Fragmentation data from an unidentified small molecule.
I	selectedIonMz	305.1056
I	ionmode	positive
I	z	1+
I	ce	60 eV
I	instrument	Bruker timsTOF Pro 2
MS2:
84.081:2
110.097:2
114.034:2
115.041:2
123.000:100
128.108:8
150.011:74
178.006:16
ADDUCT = [M+H]+
FORMULA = C16H17ClN2O2
SMILES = c1(C(=O)N2CCOC3CCCC32)[nH]c2ccccc2c1Cl
